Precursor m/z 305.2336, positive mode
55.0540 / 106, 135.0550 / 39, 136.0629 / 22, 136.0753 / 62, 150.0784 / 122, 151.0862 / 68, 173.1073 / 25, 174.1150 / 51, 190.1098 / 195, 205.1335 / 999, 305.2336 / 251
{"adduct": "[M+H]+", "formula": "C17H28N4O", "fragments": "205.1335 C12H17N2O+; 190.1098 C11H14N2O+; 174.1150 C11H14N2+; 151.0862 C8H11N2O+; 150.0784 C8H10N2O+; 136.0753 C8H10NO+; 135.0550 C7H7N2O+; 55.0540 C4H7+", "rdbe": "6", "class": "Organoheterocyclic compounds > Piperidines > Phenylpiperidines", "smiles": "COc1cc(N2CCC(N3CCN(C)CC3)CC2)ccc1N", "instrument": "Orbitrap ID-X", "collision_energy": "stepped or merged NCE 20/30/60"}
